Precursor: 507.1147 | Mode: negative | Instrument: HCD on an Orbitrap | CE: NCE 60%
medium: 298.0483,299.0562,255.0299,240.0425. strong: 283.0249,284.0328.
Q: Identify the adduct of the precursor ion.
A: [M+HCOO]-
Q: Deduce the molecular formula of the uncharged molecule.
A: C22H22O11
Q: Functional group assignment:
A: phenol, alcohol, methoxy, glycoside, benzene ring
Q: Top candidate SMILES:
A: COc1c(OC2OC(CO)C(O)C(O)C2O)cc2occ(-c3ccc(O)cc3)c(=O)c2c1O
Q: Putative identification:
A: Tectoridin
Q: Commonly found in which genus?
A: Iris
